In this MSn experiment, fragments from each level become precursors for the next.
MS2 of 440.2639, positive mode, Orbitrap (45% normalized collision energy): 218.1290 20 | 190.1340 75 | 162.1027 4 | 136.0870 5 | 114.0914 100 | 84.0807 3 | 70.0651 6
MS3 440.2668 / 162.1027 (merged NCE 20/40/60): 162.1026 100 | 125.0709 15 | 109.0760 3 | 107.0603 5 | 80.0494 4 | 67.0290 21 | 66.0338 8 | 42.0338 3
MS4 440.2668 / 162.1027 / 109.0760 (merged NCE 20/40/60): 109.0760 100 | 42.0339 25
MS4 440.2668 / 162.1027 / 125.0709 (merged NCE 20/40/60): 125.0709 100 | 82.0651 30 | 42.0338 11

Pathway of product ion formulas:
C24H34N5O3+, minus C15H22N2O3 gives C9H12N3+, minus C3H3N gives C6H9N2+
1. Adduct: [M+H]+
2. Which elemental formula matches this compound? C24H33N5O3
3. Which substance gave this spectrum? EiM08-38574
4. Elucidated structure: Cc1cc(C)nc(N2CCCC(C(=O)Nc3ccccc3OCCN3CCOCC3)C2)n1
